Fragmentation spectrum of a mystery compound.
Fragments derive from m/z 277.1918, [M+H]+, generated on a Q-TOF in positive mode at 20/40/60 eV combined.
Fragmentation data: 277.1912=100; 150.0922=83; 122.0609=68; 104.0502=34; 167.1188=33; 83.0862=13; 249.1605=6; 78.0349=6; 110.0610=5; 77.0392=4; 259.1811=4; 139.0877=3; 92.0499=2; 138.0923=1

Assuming [M+H]+, what neutral mass results? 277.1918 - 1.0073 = 276.1845 Da.
10 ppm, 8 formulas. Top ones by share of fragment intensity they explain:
C16H24N2O2 +2.7 ppm, 100%
C11H25ClN6 +5.8 ppm, 65%
C9H21FN8O +8.3 ppm, 27%
With C16H24N2O2, the peak at m/z 167.1188 becomes C9H15N2O+; with C11H25ClN6 it stays unassigned.
Final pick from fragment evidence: C16H24N2O2, at +2.7 ppm, RDBE 6.
Formulas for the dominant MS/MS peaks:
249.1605 C14H21N2O2+, loss of ethylene (C2H4)
167.1188 C9H15N2O+, loss of C7H10O
150.0922 C9H12NO+, loss of C7H13NO
122.0609 C7H8NO+, loss of C9H17NO
104.0502 C7H6N+, loss of C9H19NO2
83.0862 C6H11+, loss of C10H14N2O2
78.0349 C5H4N+, loss of C11H21NO2
Assign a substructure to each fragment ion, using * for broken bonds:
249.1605 *Oc1cccc(CCNC(=O)C(C)CC(=C)C)n1
167.1188 *NCCc1cccc(OCC)n1
150.0922 *CCc1cccc(OCC)n1
122.0609 *c1cccc(OCC)n1
Verdict: C(CNC(=O)C(C)CC(=C)C)c1cccc(OCC)n1 (formula C16H24N2O2).
